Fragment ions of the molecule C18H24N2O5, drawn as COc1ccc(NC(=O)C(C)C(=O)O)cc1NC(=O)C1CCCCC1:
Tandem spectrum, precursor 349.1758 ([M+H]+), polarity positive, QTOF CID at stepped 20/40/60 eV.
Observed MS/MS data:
[83.0860] 64, [108.0686] 3, [110.0606] 4, [111.0809] 6, [123.0565] 3, [124.0633] 9, [137.0715] 13, [139.0871] 25, [160.0637] 3, [165.0665] 8, [175.0867] 4, [188.0579] 3, [195.1135] 28, [206.0690] 4, [221.0927] 73, [239.1035] 100, [247.1447] 6, [249.1606] 26, [305.1861] 8, [349.1763] 20
Ion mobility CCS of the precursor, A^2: 188.4
